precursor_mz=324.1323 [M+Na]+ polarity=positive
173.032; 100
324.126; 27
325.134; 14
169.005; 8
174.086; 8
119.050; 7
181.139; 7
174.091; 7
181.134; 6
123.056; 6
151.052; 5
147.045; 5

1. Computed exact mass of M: 301.1426
2. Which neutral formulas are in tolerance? C9H25ClN5O2P (-1.2 ppm), C16H19N3O3 (+1.5 ppm), C14H24NO4P (-4.0 ppm), C10H20N7O2P (+4.9 ppm); 31 CHNOPSFCl formulas within 10 ppm
3. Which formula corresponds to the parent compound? C16H19N3O3
4. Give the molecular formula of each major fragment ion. 173.032 C7H6N2NaO2+, 123.056 C6H7N2O+
5. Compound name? 1-[(2S)-1-hydroxy-3-phenylpropan-2-yl]-3-(1-methyl-2-oxo-1,2-dihydropyridin-3-yl)urea
6. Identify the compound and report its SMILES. Cn1cccc(NC(=O)NC(CO)Cc2ccccc2)c1=O
7. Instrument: Bruker timsTOF Pro 2
8. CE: 20/40/60 eV combined
9. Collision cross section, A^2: 171.7
